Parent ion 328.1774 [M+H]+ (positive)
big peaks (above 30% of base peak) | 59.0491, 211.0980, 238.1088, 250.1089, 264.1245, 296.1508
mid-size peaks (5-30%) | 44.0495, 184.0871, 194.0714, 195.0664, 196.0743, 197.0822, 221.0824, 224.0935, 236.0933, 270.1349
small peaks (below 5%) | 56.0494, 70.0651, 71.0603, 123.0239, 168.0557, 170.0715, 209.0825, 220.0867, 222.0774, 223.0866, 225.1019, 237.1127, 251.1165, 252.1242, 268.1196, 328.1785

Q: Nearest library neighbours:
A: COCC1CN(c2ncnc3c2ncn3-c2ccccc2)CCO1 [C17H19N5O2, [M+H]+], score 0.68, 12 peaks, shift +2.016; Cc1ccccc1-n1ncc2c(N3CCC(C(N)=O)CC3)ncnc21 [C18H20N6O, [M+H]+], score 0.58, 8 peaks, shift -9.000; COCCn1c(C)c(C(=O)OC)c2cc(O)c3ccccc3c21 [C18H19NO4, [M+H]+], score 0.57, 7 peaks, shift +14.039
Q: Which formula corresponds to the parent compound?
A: C17H21N5O2
Q: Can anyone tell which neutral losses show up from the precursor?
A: CH4O (methanol) to 296.1508
Q: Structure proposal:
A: COCCN(CCOC)c1ncnc2c1cnn2-c1ccccc1
Q: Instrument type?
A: Orbitrap ID-X
Q: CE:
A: NCE 60
